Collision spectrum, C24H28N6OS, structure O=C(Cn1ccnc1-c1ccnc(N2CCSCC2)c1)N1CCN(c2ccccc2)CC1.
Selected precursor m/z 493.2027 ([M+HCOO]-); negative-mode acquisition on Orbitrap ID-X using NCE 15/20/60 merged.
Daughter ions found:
high [30-100%]: m/z 44.9976
mid [5-30%]: m/z 447.1962, 225.0771, 199.0979
low [0-5%]: m/z 285.0805
